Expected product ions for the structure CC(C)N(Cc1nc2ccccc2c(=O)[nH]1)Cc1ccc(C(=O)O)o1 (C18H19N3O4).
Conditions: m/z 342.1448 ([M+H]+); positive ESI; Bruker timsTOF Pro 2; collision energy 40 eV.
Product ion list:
mz;norm. int. [%];ion
125.0238;100;C6H5O3+
97.0290;9;C5H5O2+
147.0556;9;C8H7N2O+
81.0342;7;C5H5O+
79.0185;6;C5H3O+
176.0823;2;C9H10N3O+
196.0974;2;C10H14NO3+
